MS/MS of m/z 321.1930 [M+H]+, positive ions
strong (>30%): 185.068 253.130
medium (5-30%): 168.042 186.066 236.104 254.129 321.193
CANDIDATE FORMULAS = C16H24N4O3 (+2.8 ppm), C11H22F2N8O (-8.6 ppm), C13H25F5N2O (-9.3 ppm); 19 CHNOPSFCl formulas within 10 ppm
FORMULA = C16H24N4O3
SMILES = Cn1nc(C(=O)NC2(C)CCC2)c(O)c1C(=O)NC1(C)CCC1
NAME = 4-hydroxy-1-methyl-N3,N5-bis(1-methylcyclobutyl)-1H-pyrazole-3,5-dicarboxamide
INSTRUMENT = Bruker timsTOF Pro 2
COLLISION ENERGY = 20 eV
